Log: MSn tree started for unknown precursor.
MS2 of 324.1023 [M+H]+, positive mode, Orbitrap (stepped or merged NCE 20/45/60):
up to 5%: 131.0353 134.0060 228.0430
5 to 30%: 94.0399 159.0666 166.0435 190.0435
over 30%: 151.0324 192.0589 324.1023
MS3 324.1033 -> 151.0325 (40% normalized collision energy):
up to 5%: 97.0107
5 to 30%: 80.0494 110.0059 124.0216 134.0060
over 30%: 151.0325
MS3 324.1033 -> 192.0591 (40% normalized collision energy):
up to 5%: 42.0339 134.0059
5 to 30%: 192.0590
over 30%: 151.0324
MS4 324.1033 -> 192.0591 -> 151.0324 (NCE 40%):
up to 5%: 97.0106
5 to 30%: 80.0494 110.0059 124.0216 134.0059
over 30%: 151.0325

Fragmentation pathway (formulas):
C15H14N7S+ -(C6H4N4)-> C9H10N3S+ -(C2H3N)-> C7H7N2S+
FORMULA: C15H13N7S
SMILES: CN(c1ncnc2ccsc12)C1CN(c2nccnc2C#N)C1
